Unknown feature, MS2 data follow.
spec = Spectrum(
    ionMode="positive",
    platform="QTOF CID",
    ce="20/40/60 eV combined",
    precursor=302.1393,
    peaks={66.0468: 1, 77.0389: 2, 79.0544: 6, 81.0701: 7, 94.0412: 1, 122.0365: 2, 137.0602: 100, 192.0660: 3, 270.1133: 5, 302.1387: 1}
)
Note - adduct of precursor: [M+H]+. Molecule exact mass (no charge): 301.1314. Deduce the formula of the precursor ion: C17H20NO4+. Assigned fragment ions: 270.1133 C16H16NO3+, 137.0602 C8H9O2+, 81.0701 C6H9+, 79.0544 C6H7+. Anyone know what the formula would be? C17H19NO4. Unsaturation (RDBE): 9. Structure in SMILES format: N(C)(C(=O)c1cc(C)c(CC)o1)c1ccccc1C(=O)OC.
